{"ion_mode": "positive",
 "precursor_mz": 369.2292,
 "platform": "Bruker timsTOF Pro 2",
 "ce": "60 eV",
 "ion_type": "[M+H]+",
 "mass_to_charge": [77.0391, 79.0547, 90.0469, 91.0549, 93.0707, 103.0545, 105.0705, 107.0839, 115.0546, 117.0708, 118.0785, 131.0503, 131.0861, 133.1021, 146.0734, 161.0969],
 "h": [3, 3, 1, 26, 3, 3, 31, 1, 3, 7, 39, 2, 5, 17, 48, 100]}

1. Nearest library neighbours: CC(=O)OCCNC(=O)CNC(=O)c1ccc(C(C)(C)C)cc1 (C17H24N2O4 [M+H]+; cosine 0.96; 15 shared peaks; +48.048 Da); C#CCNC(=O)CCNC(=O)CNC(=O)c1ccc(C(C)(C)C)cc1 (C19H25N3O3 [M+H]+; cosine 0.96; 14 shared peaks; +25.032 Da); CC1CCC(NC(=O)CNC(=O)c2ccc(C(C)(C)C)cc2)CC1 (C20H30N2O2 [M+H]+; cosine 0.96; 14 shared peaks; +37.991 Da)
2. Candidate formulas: C21H28N4O2 (+1.9 ppm), C19H33N2O3P (-2.6 ppm), C19H38Cl2O2 (-8.0 ppm), C18H29F5N2 (-8.6 ppm), C9H25F5N10 (+9.6 ppm); 41 CHNOPSFCl formulas within 10 ppm
3. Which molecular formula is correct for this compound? C21H28N4O2
4. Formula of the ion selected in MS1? C21H29N4O2+
5. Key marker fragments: 77.0391 = phenyl
6. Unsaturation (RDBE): 10
7. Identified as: N-{3-[1-(4-tert-butylbenzoyl)piperidin-3-yl]-1H-pyrazol-4-yl}acetamide
8. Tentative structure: CC(=O)Nc1c[nH]nc1C1CCCN(C(=O)c2ccc(C(C)(C)C)cc2)C1
